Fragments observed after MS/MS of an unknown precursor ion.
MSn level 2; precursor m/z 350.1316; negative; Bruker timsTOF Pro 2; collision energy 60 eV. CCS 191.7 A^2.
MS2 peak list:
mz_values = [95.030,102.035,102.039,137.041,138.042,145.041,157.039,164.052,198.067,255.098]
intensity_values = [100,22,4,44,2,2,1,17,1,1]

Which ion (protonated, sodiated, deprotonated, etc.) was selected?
[M-H]-
What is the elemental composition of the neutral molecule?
C20H18FN3O2
Assigned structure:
N#Cc1cccc(C(=O)N2CCC(NC(=O)c3ccc(F)cc3)CC2)c1
